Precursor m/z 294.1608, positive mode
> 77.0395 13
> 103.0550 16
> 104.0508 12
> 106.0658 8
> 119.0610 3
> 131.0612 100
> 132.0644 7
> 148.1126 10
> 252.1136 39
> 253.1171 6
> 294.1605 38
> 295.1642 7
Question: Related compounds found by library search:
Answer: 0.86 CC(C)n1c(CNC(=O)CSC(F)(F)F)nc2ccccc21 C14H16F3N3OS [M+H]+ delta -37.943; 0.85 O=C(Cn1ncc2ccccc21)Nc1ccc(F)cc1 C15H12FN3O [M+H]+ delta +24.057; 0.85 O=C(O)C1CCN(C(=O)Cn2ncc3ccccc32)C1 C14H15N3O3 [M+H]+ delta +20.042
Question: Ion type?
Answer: [M+H]+
Question: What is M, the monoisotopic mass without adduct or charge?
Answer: 293.1528
Question: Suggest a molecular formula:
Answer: C18H19N3O
Question: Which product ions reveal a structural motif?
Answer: 77.0395 = phenyl
Question: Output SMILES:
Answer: CC(C)N(C(=O)Cn1ncc2ccccc21)c1ccccc1
Question: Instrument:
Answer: Bruker timsTOF Pro 2
Question: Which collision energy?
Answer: 20/40/60 eV combined
Question: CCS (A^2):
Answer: 168.5
